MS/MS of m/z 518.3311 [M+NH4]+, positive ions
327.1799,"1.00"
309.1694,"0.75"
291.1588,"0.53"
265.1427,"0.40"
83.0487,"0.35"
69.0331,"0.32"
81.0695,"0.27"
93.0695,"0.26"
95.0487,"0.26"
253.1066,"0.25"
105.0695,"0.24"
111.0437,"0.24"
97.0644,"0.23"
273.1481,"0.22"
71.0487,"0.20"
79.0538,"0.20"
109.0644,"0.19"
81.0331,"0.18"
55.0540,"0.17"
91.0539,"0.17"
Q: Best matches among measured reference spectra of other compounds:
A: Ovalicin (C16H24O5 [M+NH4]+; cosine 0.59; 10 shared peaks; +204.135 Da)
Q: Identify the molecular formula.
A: C26H44O9
Q: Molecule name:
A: Mupirocin
Q: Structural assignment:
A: C1(CC(C)=CC(=O)OCCCCCCCCC(=O)O)OCC(CC2OC2C(C)C(C)O)C(O)C1O
Q: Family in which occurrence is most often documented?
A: Pseudomonadaceae
Q: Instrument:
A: Orbitrap ID-X
Q: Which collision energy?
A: NCE 15/20/60 merged
